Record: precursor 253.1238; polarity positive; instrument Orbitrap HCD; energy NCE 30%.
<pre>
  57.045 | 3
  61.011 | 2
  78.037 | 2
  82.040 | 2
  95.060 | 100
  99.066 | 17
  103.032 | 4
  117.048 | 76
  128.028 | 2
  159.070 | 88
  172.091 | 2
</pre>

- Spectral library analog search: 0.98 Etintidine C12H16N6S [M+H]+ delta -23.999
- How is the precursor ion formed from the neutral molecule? [M+H]+
- Calc. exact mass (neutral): 252.1157
- Which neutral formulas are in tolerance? C7H17FN6OS (-1.3 ppm), C11H22Cl2N2 (+2.1 ppm), C10H16N6S (+3.2 ppm); 8 CHNOPSFCl formulas within 5 ppm
- What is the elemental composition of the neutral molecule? C10H16N6S
- What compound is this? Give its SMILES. CN=C(NC#N)NCCSCc1nc[nH]c1C
- State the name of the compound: cimetidine
